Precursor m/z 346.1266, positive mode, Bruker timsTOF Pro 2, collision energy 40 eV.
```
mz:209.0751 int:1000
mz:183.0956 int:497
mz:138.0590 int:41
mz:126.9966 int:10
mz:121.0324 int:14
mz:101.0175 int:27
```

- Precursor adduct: [M+H]+
- Monoisotopic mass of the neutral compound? 345.1181
- Candidate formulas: C16H18F3NO4 (+1.5 ppm), C14H23N3O3S2 (+3.6 ppm), C13H19N3O8 (+6.1 ppm); 67 CHNOPSFCl formulas within 10 ppm
- What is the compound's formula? C14H23N3O3S2
- How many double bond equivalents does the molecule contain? 5
- Elucidated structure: CCS(=O)(=O)CCNC(=O)Nc1ncc(C2CCCCC2)s1
